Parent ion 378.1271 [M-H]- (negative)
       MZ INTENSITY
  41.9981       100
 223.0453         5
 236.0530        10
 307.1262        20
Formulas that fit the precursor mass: C12H27ClFN3O5S (-0.1 ppm), C21H21N3O2S (-2.8 ppm), C14H26N3O5PS (+3.4 ppm), C14H26F4NO2PS (-3.8 ppm); 59 CHNOPSFCl formulas within 5 ppm
Molecular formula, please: C21H21N3O2S
Major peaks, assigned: 307.1262 C19H19N2S-, 236.0530 C15H10NS-, 223.0453 C14H9NS-, 41.9981 CNO-
What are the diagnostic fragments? 41.9981 = cyanate
Which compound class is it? Phenylpiperidines
Top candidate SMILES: NC1CCCN(c2c(C=C3SC(=O)NC3=O)cccc2-c2ccccc2)C1
Instrument: Orbitrap ID-X
Collision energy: NCE 60%
